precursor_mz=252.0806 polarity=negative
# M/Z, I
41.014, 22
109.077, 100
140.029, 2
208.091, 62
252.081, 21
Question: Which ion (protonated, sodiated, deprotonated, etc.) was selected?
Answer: [M-H]-
Question: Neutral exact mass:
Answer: 253.0885
Question: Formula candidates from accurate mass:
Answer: C10H17ClFNO3 (-0.9 ppm), C11H15N3O2S (-2.5 ppm), C11H12F5N (-4.4 ppm); 9 CHNOPSFCl formulas within 5 ppm
Question: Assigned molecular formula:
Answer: C11H15N3O2S
Question: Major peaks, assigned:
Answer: 208.091 C10H14N3S-
Question: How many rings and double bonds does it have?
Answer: 6
Question: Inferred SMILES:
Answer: C1C(C(=O)O)CCCN1c1nc(C2CC2)ns1
Question: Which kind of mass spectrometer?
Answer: Orbitrap ID-X, MSn scans merged into one pseudo-MS2
Question: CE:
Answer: NCE 20/30/40/60 merged
